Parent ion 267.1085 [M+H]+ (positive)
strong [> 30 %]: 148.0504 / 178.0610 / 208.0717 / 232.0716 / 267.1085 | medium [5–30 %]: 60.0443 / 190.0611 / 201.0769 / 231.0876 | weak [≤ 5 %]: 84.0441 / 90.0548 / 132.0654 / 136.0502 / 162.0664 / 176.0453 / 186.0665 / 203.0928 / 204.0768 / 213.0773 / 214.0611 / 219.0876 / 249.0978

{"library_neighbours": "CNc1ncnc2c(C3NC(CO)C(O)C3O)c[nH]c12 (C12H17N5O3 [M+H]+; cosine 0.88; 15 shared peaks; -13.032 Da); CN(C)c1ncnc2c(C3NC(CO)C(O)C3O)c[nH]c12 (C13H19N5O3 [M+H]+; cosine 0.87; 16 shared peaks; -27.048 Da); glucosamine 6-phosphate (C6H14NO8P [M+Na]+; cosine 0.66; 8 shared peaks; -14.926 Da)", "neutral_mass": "266.1015", "formula": "C11H14N4O4", "fragments": "232.0716 C11H10N3O3+; 208.0717 C9H10N3O3+; 201.0769 C10H9N4O+; 178.0610 C8H8N3O2+; 148.0504 C7H6N3O+", "smiles": "O=c1nc[nH]c2c(C3NC(CO)C(O)C3O)c[nH]c12", "name": "Forodesine", "instrument": "Orbitrap ID-X", "collision_energy": "20% (normalized)"}
